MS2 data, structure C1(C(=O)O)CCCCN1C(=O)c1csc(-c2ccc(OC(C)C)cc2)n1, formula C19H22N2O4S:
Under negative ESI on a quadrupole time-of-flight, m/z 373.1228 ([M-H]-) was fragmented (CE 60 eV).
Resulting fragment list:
dominant [> 30 %]: [168.0486, 118.0300]
intermediate [5–30 %]: [175.0096, 285.0700, 142.0298, 131.0384]
minor [≤ 5 %]: [311.0482, 83.9669]
